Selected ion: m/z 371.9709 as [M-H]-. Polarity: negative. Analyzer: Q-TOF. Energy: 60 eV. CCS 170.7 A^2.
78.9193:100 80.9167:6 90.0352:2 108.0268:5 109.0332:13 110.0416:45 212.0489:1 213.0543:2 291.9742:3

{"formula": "C14H13BrFNO3S", "groups": "methoxy, aniline nitrogen, sulfonamide, benzene ring, aryl fluoride, aryl bromide", "smiles": "COc1cc(C)c(Br)cc1S(=O)(=O)Nc1ccc(F)cc1"}
